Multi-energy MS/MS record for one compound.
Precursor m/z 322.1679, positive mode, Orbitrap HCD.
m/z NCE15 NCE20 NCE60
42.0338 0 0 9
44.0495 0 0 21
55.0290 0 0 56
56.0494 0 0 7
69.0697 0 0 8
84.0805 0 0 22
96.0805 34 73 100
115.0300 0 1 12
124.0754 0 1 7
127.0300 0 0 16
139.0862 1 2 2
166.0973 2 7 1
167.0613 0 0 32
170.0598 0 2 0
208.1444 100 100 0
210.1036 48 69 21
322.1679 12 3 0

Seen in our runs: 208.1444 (C11H18N3O+) tops the low-energy scan, 96.0805 (C6H10N+) tops the high-energy scan.
Adduct	[M+H]+
Fragments	210.1036 C10H13FN3O+; 208.1444 C11H18N3O+; 167.0613 C8H8FN2O+; 127.0300 C5H4FN2O+; 115.0300 C4H4FN2O+; 96.0805 C6H10N+; 84.0805 C5H10N+; 55.0290 C2H3N2+
Formula	C15H20FN5O2
Smiles	CC(C)c1noc(CN2CCC(Oc3ncc(F)cn3)CC2)n1
